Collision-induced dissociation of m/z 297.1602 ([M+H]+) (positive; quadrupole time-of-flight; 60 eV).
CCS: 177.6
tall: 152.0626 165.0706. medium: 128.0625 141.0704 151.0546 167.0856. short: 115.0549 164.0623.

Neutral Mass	296.1525
Precursor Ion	C18H21N2O2+
Fragments	167.0856 C13H11+, 165.0706 C13H9+, 152.0626 C12H8+
Formula	C18H20N2O2
Rdbe	10
Groups	amide, tertiary amine, benzene ring, morpholine
Name	4-({[1,1'-biphenyl]-3-yl}methyl)morpholine-2-carboxamide
Smiles	c1(CN2CCOC(C(N)=O)C2)cccc(-c2ccccc2)c1
